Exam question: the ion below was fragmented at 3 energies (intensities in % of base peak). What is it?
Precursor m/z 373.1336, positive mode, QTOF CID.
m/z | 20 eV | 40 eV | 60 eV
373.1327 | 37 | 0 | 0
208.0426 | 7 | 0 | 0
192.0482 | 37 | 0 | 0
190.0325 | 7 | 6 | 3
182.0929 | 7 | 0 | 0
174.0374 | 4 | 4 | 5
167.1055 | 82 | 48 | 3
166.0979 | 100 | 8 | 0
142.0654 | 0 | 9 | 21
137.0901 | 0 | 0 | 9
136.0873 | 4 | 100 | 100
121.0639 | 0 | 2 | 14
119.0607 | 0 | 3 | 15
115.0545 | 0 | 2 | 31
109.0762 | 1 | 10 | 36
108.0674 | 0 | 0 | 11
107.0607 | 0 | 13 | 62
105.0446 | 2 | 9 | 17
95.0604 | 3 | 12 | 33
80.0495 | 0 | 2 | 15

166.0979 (C8H12N3O+) rules the low-energy spectrum, and 136.0873 (C7H10N3+) rules the high-energy one.
Ion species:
[M+H]+
Identify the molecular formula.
C18H20N4O3S
What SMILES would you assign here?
Cc1cnc2c(S(=O)(=O)N3CCOC(c4cnn(C)c4)C3)cccc2c1
